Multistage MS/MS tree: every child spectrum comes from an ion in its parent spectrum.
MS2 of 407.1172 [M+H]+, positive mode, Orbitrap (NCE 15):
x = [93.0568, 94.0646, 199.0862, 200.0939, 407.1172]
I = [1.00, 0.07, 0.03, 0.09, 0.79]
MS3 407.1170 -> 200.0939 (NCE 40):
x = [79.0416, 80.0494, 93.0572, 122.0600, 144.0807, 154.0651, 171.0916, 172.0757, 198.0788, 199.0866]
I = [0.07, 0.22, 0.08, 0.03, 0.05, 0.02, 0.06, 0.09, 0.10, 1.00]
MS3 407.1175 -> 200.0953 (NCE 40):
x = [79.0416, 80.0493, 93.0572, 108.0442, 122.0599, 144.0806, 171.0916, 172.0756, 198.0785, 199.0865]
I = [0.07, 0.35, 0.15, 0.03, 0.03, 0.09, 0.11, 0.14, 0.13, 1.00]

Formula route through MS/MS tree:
C21H19N4O3S+ -(C9H7N2O2S)-> C12H12N2O+
FORMULA	C21H18N4O3S
SMILES	O=S(=O)(Nc1ccc(OCc2ccncc2)cc1)c1cnn(-c2ccccc2)c1
